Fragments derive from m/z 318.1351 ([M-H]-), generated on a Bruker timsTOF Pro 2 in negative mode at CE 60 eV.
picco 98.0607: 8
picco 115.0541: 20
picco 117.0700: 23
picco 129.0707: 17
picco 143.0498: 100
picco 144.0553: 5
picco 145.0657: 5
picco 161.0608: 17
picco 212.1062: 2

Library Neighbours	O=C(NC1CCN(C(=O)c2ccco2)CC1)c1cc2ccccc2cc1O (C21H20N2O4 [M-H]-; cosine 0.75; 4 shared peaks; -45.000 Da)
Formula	C17H21NO5
Smiles	O=C(O)CC1CN(C(=O)CC2OCCc3ccccc32)CCO1
